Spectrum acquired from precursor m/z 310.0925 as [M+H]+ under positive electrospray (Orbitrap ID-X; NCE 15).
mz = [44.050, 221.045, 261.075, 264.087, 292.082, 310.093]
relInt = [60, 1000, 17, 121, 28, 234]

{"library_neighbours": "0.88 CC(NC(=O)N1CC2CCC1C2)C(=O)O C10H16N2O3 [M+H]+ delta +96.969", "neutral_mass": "309.0849", "candidate_formulas": "C11H15F3N3O2P (-0.6 ppm), C14H15NO7 (+1.2 ppm), C13H13F2N5S (-2.4 ppm), C7H12F5N5O3 (-2.6 ppm), C13H10F3N5O (+4.8 ppm); 23 CHNOPSFCl formulas within 5 ppm", "formula": "C14H15NO7", "fragments": "264.087 C13H14NO5+; 221.045 C11H9O5+; 44.050 C2H6N+", "smiles": "c1(NC(C)C(=O)O)oc2cc(C)c(O)c(OC)c2c(=O)c1O"}
